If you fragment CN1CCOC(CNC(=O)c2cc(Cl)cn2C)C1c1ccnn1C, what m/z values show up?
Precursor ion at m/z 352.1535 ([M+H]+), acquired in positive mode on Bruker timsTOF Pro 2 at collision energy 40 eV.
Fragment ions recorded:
tall (>30%): 125.071 [C6H9N2O+] 142.006 [C6H5ClNO+] | medium (5-30%): 86.060 [C4H8NO+] 112.076 [C6H10NO+] 182.130 [C9H16N3O+] | short (<5%): 95.061 [C5H7N2+] 99.068 109.076 [C6H9N2+] 114.011 [C5H5ClN+] 194.129 [C10H16N3O+] 256.084 [C11H15ClN3O2+]
Ion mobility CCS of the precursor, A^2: 184.3
